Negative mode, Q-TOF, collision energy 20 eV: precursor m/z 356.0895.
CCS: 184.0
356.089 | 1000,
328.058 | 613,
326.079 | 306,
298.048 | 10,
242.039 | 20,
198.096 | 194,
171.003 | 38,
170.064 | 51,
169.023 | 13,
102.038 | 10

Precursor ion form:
[M-H]-
Formula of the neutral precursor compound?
C17H21ClFNO2S
What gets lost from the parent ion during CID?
C2H4 (ethylene) to 328.058; CH2O (formaldehyde) to 326.079
Structural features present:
amide; thioether; benzene ring; aryl fluoride; aryl chloride
SMILES:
CCSC1(CNC(=O)C2CCOC2c2ccc(Cl)c(F)c2)CC1
